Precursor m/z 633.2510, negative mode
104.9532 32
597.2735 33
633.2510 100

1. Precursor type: [M+Cl]-
2. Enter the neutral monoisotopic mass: 598.2825
3. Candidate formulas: C30H37F3N8S (+0.3 ppm), C31H42N4O6S (-1.5 ppm), C23H50Cl2FN4O6P (-2.2 ppm), C24H47N4O9PS (+2.4 ppm); 253 CHNOPSFCl formulas within 5 ppm
4. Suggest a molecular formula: C31H42N4O6S
5. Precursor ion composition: C31H42ClN4O6S-
6. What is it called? cIAP1 ligand 1
7. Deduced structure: N(C)(C(=O)OC(C)(C)C)C(C)C(=O)NC(C(=O)N1CCCC1c1nc(C(=O)c2cccc(O)c2)cs1)C1CCCCC1
8. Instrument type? Orbitrap ID-X
9. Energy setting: 15% (normalized)
